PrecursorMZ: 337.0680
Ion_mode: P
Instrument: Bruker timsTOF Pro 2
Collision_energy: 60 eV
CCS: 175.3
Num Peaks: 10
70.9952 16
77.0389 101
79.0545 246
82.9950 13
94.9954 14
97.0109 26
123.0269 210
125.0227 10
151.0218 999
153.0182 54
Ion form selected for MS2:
[M+H]+
Top-ranked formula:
C15H16N2O3S2
Structure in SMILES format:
O=C(Nc1ccccc1NS(C)(=O)=O)c1cc2c(s1)CCC2
Title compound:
N-(2-methanesulfonamidophenyl)-4H,5H,6H-cyclopenta[b]thiophene-2-carboxamide
